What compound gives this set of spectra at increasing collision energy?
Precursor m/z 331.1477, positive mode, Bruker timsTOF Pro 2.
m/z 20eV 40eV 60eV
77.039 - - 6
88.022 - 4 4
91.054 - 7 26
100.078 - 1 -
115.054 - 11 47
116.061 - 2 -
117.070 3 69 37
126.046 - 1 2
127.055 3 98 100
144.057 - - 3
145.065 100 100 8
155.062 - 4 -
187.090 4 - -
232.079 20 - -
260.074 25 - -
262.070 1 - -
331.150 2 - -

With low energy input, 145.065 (C10H9O+) is the prominent product ion; with high energy input, 127.055 (C10H7+) is.
{"adduct": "[M+H]+", "fragments": "260.074 C14H14NO2S+, 232.079 C13H14NOS+, 145.065 C10H9O+, 127.055 C10H7+, 117.070 C9H9+, 115.054 C9H7+, 91.054 C7H7+", "formula": "C18H22N2O2S", "smiles": "O=C(NCC1CC1)C1CSCN1C(=O)C1CC1c1ccccc1"}
